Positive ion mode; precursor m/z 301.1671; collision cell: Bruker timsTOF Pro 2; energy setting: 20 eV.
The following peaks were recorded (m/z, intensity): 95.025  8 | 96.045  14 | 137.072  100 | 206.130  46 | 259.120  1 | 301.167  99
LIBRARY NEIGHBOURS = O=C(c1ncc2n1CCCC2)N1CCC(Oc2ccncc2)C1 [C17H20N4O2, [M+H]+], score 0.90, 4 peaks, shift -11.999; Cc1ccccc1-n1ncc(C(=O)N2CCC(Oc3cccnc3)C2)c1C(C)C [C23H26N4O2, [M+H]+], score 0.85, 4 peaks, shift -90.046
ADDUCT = [M+H]+
NEUTRAL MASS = 300.1586
CANDIDATE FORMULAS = C13H21FN4O3 (+0.2 ppm), C16H20N4O2 (+4.0 ppm), C13H24N4O2S (-7.2 ppm); 25 CHNOPSFCl formulas within 10 ppm
FORMULA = C16H20N4O2
PRECURSOR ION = C16H21N4O2+
FRAGMENTS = 206.130 C11H16N3O+, 137.072 C7H9N2O+, 96.045 C5H6NO+, 95.025 C4H3N2O+
SMILES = CC(C)n1ccc(C(=O)N2CCC(Oc3cccnc3)C2)n1
NAME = 3-({1-[1-(propan-2-yl)-1H-pyrazole-3-carbonyl]pyrrolidin-3-yl}oxy)pyridine
